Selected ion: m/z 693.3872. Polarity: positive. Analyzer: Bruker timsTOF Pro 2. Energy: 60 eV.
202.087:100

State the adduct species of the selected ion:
[2M+H]+
What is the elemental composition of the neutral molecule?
C19H26N2O4
Annotated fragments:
202.087 C12H12NO2+
In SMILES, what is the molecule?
COC(=O)C(CC(C)C)NC(=O)c1ccc(N2CCCCC2=O)cc1
Compound:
methyl 4-methyl-2-{[4-(2-oxopiperidin-1-yl)phenyl]formamido}pentanoate
